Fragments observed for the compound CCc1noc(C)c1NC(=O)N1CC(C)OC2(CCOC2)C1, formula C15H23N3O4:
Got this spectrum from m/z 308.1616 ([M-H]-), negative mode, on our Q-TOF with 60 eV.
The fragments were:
peakList = {70.0294: (55, "C3H4NO-"), 81.0342: (33, "C5H5O-"), 82.0301: (28, "C4H4NO-"), 82.0665: (27, "C5H8N-"), 85.0298: (28, "C4H5O2-"), 91.0554: (19, "C7H7-"), 92.0511: (26, "C6H6N-"), 94.0678: (18, "C6H8N-"), 96.0439: 28, 98.0244: (100, "C4H4NO2-"), 100.0416: (19, "C4H6NO2-"), 106.0661: (59, "C7H8N-"), 109.0401: (81, "C5H5N2O-"), 123.0204: (92, "C5H3N2O2-"), 137.0501: (17, "C7H7NO2-"), 152.0570: 32}
CCS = 176.7
